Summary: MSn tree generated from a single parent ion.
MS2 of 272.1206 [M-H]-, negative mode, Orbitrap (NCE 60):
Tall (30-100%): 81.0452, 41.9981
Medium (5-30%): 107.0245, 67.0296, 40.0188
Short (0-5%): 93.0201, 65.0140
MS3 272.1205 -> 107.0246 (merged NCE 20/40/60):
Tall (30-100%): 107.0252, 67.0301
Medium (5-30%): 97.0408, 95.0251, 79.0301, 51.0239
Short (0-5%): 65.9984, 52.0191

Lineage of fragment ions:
C15H15FN3O- -(C10H12FN)-> C5H3N2O-
Q: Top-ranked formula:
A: C15H16FN3O
Q: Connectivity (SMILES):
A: CC1(c2ccc(F)cc2)CC1NC(=O)Cc1ccn[nH]1
